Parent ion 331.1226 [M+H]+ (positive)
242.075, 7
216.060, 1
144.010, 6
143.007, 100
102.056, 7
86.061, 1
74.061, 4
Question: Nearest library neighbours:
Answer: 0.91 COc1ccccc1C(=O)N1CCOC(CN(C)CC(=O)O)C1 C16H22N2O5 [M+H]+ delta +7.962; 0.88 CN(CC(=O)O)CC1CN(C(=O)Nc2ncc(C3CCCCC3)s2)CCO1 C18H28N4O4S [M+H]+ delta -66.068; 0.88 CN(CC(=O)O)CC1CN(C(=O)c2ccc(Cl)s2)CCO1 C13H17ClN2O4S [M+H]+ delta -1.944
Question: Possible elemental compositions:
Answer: C16H18N4O2S (+0.8 ppm), C15H20ClFN2O3 (+2.0 ppm), C11H22O11 (-2.7 ppm), C8H23ClN8S2 (-6.8 ppm); 64 CHNOPSFCl formulas within 10 ppm
Question: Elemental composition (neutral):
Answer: C15H20ClFN2O3
Question: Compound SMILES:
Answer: C(C(=O)O)N(C)CC1CN(Cc2ccc(Cl)c(F)c2)CCO1
Question: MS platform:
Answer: Bruker timsTOF Pro 2
Question: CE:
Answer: 40 eV
Question: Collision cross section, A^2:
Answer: 167.5
